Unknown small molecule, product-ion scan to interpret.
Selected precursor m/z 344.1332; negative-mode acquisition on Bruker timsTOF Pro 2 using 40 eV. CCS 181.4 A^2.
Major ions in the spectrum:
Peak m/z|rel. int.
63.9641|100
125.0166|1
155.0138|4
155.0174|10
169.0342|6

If [M-H]- is correct, the neutral compound is 344.1332 + 1.0073 = 345.1405 Da.
Accurate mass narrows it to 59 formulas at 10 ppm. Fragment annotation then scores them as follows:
C16H24FNO4S -1.5 ppm, 97%
C19H23NO3S +1.8 ppm, 100%
C9H21F2N7O3S +2.9 ppm, 100%
Candidate C19H23NO3S preferred (+1.8 ppm, RDBE 9); candidates such as C9H21F2N7O3S achieve the same coverage only with more heteroatom kinds.
So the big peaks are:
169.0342 C8H9O2S-, loss of C11H13NO
155.0174 C7H7O2S-, loss of C12H15NO
63.9641 O2S-, loss of C19H22NO
Portions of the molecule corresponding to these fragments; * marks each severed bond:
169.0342 *CS(=O)(=O)Cc1ccccc1
155.0174 *S(=O)(=O)Cc1ccccc1
The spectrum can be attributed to 2-methyl-2-phenyl-N-(2-phenylmethanesulfonylethyl)propanamide, C19H23NO3S, c1ccccc1CS(=O)(=O)CCNC(=O)C(C)(C)c1ccccc1.
